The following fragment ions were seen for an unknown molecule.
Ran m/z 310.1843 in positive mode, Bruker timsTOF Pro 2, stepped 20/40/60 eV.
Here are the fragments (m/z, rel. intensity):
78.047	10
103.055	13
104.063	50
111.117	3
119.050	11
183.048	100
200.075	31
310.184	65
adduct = [M+H]+
formula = C17H27NO2S
smiles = CC1CC(C)(C)CC1NCc1cccc(CS(C)(=O)=O)c1
